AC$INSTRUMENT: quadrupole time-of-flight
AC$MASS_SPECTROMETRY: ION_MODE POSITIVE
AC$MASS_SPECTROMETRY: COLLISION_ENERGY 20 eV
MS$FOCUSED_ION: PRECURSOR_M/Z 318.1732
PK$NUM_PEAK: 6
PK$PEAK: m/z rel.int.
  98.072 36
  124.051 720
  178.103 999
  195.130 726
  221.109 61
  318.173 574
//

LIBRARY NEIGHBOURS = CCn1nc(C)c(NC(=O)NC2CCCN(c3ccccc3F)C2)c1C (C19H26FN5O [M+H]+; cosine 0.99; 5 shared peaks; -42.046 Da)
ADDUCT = [M+H]+
CANDIDATE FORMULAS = C15H27NO4S (-0.5 ppm), C16H20FN5O (+2.3 ppm), C10H22F3N5O3 (-4.9 ppm), C13H26F3NO2S (+7.2 ppm), C10H25ClFN5O3 (+9.2 ppm); 23 CHNOPSFCl formulas within 10 ppm
FORMULA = C16H20FN5O
GROUPS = aniline nitrogen; urea; benzene ring; piperidine; pyrazole; aryl fluoride
SMILES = n1c(NC(=O)NC2CCCN(c3ccccc3F)C2)ccn1C
